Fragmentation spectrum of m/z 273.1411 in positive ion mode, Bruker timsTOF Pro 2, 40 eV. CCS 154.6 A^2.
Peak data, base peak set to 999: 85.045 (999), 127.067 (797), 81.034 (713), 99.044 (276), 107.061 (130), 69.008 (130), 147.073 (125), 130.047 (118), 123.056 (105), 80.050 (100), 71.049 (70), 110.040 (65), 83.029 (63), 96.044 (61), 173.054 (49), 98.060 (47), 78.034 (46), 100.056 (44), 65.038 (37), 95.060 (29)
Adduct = [M+H]+
Neutral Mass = 272.1336
Precursor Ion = C13H19F2N2O2+
Fragments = 127.067 C6H8FN2+, 85.045 C5H6F+, 81.034 C5H5O+
Formula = C13H18F2N2O2
Rdbe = 5
Smiles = CCOC1CC(c2nc(C3CCC(F)(F)C3)no2)C1
